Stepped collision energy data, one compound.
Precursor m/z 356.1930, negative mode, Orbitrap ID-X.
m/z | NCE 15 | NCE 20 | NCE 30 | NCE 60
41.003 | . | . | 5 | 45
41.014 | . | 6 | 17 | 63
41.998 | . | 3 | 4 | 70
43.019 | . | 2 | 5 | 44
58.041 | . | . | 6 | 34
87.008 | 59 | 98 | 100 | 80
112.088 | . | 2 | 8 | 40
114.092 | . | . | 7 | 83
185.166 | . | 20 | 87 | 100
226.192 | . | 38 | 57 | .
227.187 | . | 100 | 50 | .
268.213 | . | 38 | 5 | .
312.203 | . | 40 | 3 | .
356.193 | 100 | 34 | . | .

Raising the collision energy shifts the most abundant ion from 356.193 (C15H26N5O5-) to 185.166 (C10H21N2O-).
Q: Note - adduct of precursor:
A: [M-H]-
Q: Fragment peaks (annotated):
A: 312.203 C14H26N5O3-, 268.213 C13H26N5O-, 227.187 C11H23N4O-, 185.166 C10H21N2O-, 114.092 C6H12NO-, 112.088 C5H10N3-, 87.008 C3H3O3-, 58.041 CH4N3-
Q: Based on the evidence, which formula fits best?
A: C15H27N5O5
Q: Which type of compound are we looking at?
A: Epoxides / Oxirane carboxylic acids and derivatives
Q: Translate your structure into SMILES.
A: O1C(C(=O)O)C1C(=O)NC(CC(C)C)C(=O)NCCCCN=C(N)N
Q: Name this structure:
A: (2S,3S)-3-[[(2S)-1-(4-carbamimidamidobutylamino)-4-methyl-1-oxopentan-2-yl]carbamoyl]oxirane-2-carboxylic acid
